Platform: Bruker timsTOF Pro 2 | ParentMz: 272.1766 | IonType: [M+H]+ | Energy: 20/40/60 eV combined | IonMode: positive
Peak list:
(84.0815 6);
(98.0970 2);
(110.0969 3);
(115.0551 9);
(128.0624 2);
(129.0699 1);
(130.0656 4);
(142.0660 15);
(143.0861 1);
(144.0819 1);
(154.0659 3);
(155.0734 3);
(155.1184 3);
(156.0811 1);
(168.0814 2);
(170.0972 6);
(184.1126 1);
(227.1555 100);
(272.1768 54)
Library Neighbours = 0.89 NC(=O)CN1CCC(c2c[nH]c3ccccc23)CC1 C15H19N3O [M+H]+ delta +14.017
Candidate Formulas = C16H21N3O (+3.2 ppm), C15H26ClNO (-3.6 ppm), C10H23F2N3O3 (-5.3 ppm), C13H25N3OS (-9.3 ppm); 9 CHNOPSFCl formulas within 10 ppm
Formula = C16H21N3O
Groups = amide; tertiary amine; benzene ring; indole; piperidine
Smiles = CC(C(N)=O)N1CCC(c2c[nH]c3ccccc23)CC1
